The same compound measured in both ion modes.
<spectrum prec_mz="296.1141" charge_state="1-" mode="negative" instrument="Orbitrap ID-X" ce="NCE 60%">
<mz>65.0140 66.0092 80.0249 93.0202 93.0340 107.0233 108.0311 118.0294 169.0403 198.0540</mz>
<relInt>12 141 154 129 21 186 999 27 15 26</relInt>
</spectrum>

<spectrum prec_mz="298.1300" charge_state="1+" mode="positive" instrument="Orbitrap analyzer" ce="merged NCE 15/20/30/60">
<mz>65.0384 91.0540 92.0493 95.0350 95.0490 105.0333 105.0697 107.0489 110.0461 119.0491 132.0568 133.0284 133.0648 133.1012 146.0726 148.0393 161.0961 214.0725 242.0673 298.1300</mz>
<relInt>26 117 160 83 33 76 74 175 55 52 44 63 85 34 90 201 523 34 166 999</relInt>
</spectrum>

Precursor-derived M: 297.1214 from 296.1141 as [M-H]-, 297.1227 from 298.1300 as [M+H]+.
Q: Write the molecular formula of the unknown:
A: C15H15N5O2
Q: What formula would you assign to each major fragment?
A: from the [M-H]- precursor, 108.0311 C3H2N5-, 107.0233 C3HN5-, 66.0092 C2N3-
Q: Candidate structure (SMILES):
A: c1(-c2noc(C3CC(C)(C)Oc4ccccc43)n2)ncn[nH]1
